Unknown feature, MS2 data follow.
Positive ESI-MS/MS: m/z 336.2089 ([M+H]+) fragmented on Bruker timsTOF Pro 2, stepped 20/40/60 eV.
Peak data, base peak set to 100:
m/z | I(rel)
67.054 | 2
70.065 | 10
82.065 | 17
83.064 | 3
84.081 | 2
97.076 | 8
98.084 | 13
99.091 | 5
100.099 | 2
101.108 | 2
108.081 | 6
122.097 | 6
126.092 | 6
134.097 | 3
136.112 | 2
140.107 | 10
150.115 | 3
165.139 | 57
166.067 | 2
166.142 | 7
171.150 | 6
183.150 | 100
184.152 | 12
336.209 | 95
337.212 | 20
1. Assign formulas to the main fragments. 183.150 C10H19N2O+; 165.139 C10H17N2+; 82.065 C5H8N+
2. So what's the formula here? C18H26FN3O2
3. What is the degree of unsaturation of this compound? 7
4. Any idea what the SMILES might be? O=C(CCN1CCN(C2CCCC2O)CC1)Nc1cccc(F)c1
5. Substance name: N-(3-fluorophenyl)-3-[4-(2-hydroxycyclopentyl)piperazin-1-yl]propanamide
